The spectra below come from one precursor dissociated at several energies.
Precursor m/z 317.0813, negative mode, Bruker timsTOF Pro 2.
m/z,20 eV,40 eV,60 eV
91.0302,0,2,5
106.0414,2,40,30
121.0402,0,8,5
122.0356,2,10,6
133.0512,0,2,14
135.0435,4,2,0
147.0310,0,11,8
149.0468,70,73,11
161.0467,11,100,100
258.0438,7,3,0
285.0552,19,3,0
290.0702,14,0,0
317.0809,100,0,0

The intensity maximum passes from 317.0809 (C15H14ClN4O2-) at low energy to 161.0467 (C7H5N4O-) at high energy.
Which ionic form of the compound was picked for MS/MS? [M-H]-
Assign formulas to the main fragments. 285.0552 C14H10ClN4O-; 161.0467 C7H5N4O-; 149.0468 C6H5N4O-; 147.0310 C6H3N4O-; 133.0512 C6H5N4-; 106.0414 C5H4N3-
Which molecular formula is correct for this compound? C15H15ClN4O2
SMILES: COC(CNc1ncnc2onc(C)c12)c1ccc(Cl)cc1
